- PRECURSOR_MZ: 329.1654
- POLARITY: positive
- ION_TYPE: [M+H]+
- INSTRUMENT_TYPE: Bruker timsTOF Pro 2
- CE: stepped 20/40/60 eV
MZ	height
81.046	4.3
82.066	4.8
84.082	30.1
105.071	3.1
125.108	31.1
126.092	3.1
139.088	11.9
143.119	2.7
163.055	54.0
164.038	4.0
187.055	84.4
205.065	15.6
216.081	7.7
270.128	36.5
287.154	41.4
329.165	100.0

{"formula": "C14H24N4O3S", "smiles": "C1(NC(C)=O)CCCN(S(=O)(=O)c2cn[nH]c2C(C)(C)C)C1", "name": "N-{1-[(5-tert-butyl-1H-pyrazol-4-yl)sulfonyl]piperidin-3-yl}acetamide"}
